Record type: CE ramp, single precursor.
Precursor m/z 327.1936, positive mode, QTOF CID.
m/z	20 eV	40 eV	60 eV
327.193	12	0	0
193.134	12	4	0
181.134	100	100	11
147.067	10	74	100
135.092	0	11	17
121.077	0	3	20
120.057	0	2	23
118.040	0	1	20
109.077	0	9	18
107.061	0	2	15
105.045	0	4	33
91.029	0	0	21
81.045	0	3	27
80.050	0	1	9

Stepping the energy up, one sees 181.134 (C10H17N2O+) lose its lead to 147.067 (C7H7N4+).
1. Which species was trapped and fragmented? [M+H]+
2. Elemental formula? C17H22N6O
3. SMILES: c1(C)cc(C#N)nc(NCC2CCCOC2c2ccnn2CC)n1
